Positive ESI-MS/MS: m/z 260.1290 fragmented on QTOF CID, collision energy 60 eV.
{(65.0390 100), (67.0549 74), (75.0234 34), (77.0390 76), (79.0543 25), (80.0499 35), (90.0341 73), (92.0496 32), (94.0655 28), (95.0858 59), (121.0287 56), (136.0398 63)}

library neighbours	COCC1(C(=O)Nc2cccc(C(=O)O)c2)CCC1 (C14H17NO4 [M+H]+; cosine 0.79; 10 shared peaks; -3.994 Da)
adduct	[M+H]+
formula	C15H17NO3
smiles	C1=CCCC(C(=O)Nc2cccc(C(=O)O)c2)CC1
name	3-(cyclohept-4-ene-1-amido)benzoic acid
